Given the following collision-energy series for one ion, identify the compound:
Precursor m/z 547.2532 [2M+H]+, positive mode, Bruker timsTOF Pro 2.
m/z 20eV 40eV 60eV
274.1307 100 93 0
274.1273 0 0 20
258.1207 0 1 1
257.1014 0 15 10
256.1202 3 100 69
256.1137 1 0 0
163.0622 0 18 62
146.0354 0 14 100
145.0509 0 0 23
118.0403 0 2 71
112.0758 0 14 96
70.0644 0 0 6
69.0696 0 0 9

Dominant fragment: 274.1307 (C13H16N5O2+) at low energy, 146.0354 (C7H4N3O+) at high energy.
FRAGMENTS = 274.1307 C13H16N5O2+, 256.1202 C13H14N5O+, 163.0622 C7H7N4O+, 146.0354 C7H4N3O+, 145.0509 C7H5N4+, 118.0403 C6H4N3+, 112.0758 C6H10NO+
FORMULA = C13H15N5O2
NAME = N-(2-methyl-6-oxopiperidin-3-yl)-3H-imidazo[4,5-b]pyridine-5-carboxamide
SMILES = CC1NC(=O)CCC1NC(=O)c1ccc2nc[nH]c2n1
